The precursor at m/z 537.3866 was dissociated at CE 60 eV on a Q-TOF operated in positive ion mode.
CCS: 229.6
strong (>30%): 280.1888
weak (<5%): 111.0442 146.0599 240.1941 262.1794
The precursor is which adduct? [2M+Na]+. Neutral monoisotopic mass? 257.1991. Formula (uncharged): C14H27NO3. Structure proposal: COCC(O)CN(C)C(=O)CC1(C)CCCCC1.
